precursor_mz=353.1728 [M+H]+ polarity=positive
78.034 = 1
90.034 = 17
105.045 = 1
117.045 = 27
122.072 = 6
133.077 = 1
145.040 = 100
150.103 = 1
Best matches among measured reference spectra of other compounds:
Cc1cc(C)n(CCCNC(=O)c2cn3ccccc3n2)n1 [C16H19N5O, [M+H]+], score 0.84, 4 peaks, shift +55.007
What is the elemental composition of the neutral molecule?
C18H20N6O2
Which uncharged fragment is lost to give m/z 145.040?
C10H16N4O
Which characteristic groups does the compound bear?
amide, lactam, pyridine, pyrazole
Putative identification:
N-[2-(1-ethyl-1H-pyrazol-5-yl)-6-oxopiperidin-3-yl]pyrazolo[1,5-a]pyridine-3-carboxamide
Canonical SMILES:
CCn1nccc1C1NC(=O)CCC1NC(=O)c1cnn2ccccc12
Instrument:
Bruker timsTOF Pro 2
Energy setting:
60 eV
Collision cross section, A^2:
188.6
